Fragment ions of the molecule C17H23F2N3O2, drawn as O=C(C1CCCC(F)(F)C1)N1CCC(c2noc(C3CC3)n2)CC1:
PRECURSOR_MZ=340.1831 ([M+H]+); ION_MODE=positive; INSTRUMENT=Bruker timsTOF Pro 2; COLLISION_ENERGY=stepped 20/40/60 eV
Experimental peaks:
big peaks at m/z 99.061 [C6H8F+],126.103 [C6H12N3+],194.129 [C10H16N3O+],320.177 [C17H23FN3O2+],340.182 [C17H24F2N3O2+].
mid-size peaks at m/z 77.038 [C6H5+],79.054 [C6H7+],109.076 [C6H9N2+].
Ion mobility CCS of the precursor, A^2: 180.2
